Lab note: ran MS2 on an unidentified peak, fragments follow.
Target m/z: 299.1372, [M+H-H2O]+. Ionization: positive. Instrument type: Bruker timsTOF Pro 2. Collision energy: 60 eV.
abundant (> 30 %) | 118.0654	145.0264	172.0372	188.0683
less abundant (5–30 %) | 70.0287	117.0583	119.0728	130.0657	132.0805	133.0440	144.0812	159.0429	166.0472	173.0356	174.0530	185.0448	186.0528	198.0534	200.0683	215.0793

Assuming [M+H-H2O]+, subtracting the adduct gives 299.1372 + 17.0033 = 316.1405 Da for the neutral.
Tolerance 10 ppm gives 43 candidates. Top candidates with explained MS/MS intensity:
C15H19F3N2O2 +2.0 ppm, 94%
C13H16N8O2 +2.7 ppm, 92%
C9H21FN4O7 +3.4 ppm, 78%
The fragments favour C15H19F3N2O2 (+2.0 ppm; RDBE 6).
Top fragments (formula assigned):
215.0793 C10H10F3N2+, loss of C5H8O
188.0683 C9H9F3N+, loss of C6H9NO
186.0528 C9H7F3N+, loss of C6H11NO
172.0372 C8H5F3N+, loss of C7H13NO
145.0264 C7H4F3+, loss of C8H14N2O
144.0812 C10H10N+, loss of C5H8F3NO
119.0728 C8H9N+, loss of C7H9F3NO
118.0654 C8H8N+, loss of C7H10F3NO
70.0287 C3H4NO+, loss of C12H14F3N
Name: 4-hydroxy-1-{4-[4-(trifluoromethyl)phenyl]piperazin-1-yl}butan-1-one; Formula: C15H19F3N2O2; SMILES: O=C(CCCO)N1CCN(c2ccc(C(F)(F)F)cc2)CC1
